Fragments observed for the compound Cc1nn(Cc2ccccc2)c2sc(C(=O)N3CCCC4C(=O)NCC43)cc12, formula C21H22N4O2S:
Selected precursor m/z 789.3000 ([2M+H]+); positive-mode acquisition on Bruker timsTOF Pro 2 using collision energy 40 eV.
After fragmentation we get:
strong (>30%): 395.154 [C21H23N4O2S+]
medium (5-30%): 139.088 [C7H11N2O+] 229.080 [C13H13N2S+] 255.059 [C14H11N2OS+]
weak (<5%): 165.012 [C7H5N2OS+]
